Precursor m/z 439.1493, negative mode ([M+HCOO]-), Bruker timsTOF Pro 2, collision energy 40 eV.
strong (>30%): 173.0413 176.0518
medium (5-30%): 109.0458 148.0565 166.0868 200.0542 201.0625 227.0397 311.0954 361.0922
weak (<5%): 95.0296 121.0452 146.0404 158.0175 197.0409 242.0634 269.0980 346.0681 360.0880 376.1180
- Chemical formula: C20H21F3N2O3
- Please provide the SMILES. COc1cc(CN(C)C(=O)NC2CC2c2ccc(F)cc2)ccc1OC(F)F
